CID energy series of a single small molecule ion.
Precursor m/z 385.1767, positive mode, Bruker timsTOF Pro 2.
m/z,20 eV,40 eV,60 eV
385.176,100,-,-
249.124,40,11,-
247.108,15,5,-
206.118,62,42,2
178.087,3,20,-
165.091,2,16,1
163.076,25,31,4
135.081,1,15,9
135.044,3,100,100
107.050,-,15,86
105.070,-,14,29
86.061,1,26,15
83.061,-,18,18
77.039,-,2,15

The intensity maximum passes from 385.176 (C21H25N2O5+) at low energy to 135.044 (C8H7O2+) at high energy.
{"adduct": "[M+H]+", "fragments": "249.124 C13H17N2O3+, 247.108 C13H15N2O3+, 206.118 C12H16NO2+, 178.087 C10H12NO2+, 165.091 C10H13O2+, 163.076 C10H11O2+, 135.081 C9H11O+, 135.044 C8H7O2+", "formula": "C21H24N2O5", "smiles": "COc1ccc2c(c1)OCCN(C(C)C(=O)NCc1ccc(C(=O)O)cc1)C2"}
